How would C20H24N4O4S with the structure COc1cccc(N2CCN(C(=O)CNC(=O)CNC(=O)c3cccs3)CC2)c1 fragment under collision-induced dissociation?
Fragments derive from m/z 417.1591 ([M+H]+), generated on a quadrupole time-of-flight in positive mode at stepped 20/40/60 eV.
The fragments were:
110.9908  489 C5H3OS+ | 140.0173  94 C6H6NOS+ | 150.0923  259 C9H12NO+ | 168.0123  137 C7H6NO2S+ | 191.1186  31 C11H15N2O+ | 193.1343  1000 C11H17N2O+ | 250.1557  762 C13H20N3O2+ | 417.1600  237 C20H25N4O4S+
